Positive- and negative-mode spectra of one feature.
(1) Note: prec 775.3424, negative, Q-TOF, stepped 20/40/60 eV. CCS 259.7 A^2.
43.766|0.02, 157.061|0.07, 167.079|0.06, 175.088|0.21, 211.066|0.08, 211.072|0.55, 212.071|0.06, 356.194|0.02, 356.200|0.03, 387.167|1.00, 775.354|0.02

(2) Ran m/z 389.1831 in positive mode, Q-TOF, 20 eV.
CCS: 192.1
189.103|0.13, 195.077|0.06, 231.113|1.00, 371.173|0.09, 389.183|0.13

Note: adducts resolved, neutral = 388.1748 from 775.3424 as [2M-H]-; 388.1758 from 389.1831 as [M+H]+.
FORMULA	C19H24N4O5
FRAGMENTS	from the [2M-H]- precursor, 387.167 C19H23N4O5-, 212.071 C13H10NO2-, 211.072 C9H11N2O4-, 175.088 C10H11N2O-, 157.061 C6H9N2O3-
NAME	2-{3-oxo-1-[3-(2-oxo-3-propyl-2,3-dihydro-1H-1,3-benzodiazol-1-yl)propanoyl]piperazin-2-yl}acetic acid
SMILES	CCCn1c(=O)n(CCC(=O)N2CCNC(=O)C2CC(=O)O)c2ccccc21
